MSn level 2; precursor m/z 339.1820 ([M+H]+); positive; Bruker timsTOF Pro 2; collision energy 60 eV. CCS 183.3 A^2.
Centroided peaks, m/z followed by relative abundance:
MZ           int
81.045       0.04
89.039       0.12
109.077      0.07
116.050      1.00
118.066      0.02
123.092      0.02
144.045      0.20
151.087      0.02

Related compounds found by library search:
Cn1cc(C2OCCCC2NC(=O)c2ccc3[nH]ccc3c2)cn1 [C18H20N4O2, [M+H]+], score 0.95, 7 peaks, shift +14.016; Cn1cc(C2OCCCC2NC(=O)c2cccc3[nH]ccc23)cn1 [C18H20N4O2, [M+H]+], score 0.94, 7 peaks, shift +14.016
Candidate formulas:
C12H22N10S (-0.7 ppm), C19H22N4O2 (+1.3 ppm), C14H28FN2O4P (-6.9 ppm), C16H32ClO3P (-9.0 ppm), C19H27FO2S (+9.3 ppm); 39 CHNOPSFCl formulas within 10 ppm
Molecular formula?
C19H22N4O2
SMILES:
CCn1cc(C2OCCCC2NC(=O)c2cccc3[nH]ccc23)cn1
